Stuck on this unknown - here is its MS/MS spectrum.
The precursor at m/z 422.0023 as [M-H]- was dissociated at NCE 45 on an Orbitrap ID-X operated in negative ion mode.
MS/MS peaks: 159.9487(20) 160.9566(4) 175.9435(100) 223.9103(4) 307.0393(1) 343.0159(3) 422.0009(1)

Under [M-H]-, neutral M equals 422.0023 + 1.0073 = 423.0096 Da.
Mass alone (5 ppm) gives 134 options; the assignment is C19H15Cl2NO4S, error -0.7 ppm, RDBE 12.
Product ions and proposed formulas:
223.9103 C6H2Cl2O3S-, loss of C13H12NO
160.9566 C6H3Cl2O-, loss of C13H11NO3S
What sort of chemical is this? Benzenoids > Benzene and substituted derivatives > Biphenyls and derivatives
Annotation: COc1ccc(-c2ccccc2)cc1NS(=O)(=O)c1cc(Cl)cc(Cl)c1O, C19H15Cl2NO4S
